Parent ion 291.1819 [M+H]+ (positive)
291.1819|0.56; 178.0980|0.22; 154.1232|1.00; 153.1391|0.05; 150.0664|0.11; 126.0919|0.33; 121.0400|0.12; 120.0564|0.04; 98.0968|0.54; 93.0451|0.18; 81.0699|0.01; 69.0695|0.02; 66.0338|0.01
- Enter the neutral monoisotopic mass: 290.1743
- Formulas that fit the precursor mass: C15H22N4O2 (+1.2 ppm), C12H23FN4O3 (-2.7 ppm), C10H23ClN8 (+4.1 ppm), C10H22F4N4O (+5.7 ppm), C13H21F3N4 (+9.6 ppm); 11 CHNOPSFCl formulas within 10 ppm
- What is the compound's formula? C15H22N4O2
- Output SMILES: C1CCCN(CCCNC(=O)c2cnc(C)cn2)C(=O)C1
- MS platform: Bruker timsTOF Pro 2
- CE: stepped 20/40/60 eV
- Collision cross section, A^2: 169.6
